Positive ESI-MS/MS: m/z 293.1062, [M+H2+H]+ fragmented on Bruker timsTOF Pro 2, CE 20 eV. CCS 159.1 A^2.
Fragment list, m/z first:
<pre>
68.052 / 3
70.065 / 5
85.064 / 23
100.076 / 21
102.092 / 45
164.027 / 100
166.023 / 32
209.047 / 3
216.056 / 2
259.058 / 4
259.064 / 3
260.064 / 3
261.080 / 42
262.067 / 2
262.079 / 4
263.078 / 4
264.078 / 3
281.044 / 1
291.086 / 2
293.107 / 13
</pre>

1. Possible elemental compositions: C8H15ClN8S (+1.3 ppm), C13H20ClO3P (-2.0 ppm), C15H15ClN2O2 (+3.7 ppm), C13H11FN4O3 (+6.1 ppm); 48 CHNOPSFCl formulas within 10 ppm
2. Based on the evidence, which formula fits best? C15H15ClN2O2
3. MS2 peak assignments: 261.080 C14H14ClN2O+; 164.027 C9H7ClN+; 100.076 C5H10NO+; 85.064 C5H9O+; 70.065 C4H8N+
4. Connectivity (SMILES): C#CC(COC)NC(=O)Cc1c[nH]c2cccc(Cl)c12
